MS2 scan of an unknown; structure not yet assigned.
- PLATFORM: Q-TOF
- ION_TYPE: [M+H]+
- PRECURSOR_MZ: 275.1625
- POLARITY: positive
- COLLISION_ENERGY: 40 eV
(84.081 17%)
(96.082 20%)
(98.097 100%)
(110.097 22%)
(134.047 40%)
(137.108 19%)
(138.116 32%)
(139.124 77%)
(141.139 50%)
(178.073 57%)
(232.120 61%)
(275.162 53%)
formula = C13H18N6O
smiles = N#Cc1ncn(CC(=O)N2CCN3CCCCC3C2)n1
